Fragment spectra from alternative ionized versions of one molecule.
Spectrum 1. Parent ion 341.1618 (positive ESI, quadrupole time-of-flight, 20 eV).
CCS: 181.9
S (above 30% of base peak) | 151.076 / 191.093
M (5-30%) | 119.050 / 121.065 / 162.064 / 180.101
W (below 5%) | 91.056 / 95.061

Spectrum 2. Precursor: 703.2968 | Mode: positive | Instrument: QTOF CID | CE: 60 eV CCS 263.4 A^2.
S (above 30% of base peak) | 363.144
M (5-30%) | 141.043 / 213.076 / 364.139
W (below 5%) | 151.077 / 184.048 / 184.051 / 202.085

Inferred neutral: 340.1545 from 341.1618 as [M+H]+, 340.1538 from 703.2968 as [2M+Na]+
- What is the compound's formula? C18H20N4O3
- Main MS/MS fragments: from the [M+H]+ precursor, 191.093 C9H11N4O+, 180.101 C10H14NO2+, 162.064 C8H8N3O+, 151.076 C9H11O2+, 121.065 C8H9O+
- Inferred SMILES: COc1ccccc1C(CO)NCc1nc(-c2cc(C)ccn2)no1
